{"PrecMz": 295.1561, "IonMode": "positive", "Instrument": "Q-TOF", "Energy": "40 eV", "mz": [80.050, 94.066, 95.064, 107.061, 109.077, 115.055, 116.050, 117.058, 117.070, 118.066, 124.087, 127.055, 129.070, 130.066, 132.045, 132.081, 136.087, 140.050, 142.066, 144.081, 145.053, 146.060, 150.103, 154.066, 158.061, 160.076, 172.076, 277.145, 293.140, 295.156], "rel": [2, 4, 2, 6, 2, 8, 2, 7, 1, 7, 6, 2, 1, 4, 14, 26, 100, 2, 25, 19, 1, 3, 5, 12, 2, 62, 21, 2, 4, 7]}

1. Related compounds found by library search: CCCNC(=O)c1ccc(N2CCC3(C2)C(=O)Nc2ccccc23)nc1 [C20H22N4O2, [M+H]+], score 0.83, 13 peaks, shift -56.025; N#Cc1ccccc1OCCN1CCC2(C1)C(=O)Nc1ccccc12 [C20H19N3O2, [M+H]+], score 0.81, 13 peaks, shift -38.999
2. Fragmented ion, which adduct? [M+H]+
3. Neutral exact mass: 294.1481
4. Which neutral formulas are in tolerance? C17H18N4O (+2.6 ppm), C12H24FN2O3P (-6.9 ppm), C10H15FN10 (+7.8 ppm), C14H24F2O2S (+7.9 ppm); 21 CHNOPSFCl formulas within 10 ppm
5. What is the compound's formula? C17H18N4O
6. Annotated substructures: lactam; benzene ring; pyrrolidine; pyrimidine
7. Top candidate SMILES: Cc1cnc(N2CCC3(C2)C(=O)Nc2ccccc23)nc1C
